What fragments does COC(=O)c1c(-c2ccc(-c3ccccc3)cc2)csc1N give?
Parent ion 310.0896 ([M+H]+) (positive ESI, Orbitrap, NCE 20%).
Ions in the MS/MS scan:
Strong, above 30% of base peak	310.0891 [C18H16NO2S+] / 278.0634 [C17H12NOS+]
Medium, 5-30%	296.0742 [C17H14NO2S+] / 228.0020
Weak, below 5%	79.0206 / 277.1089
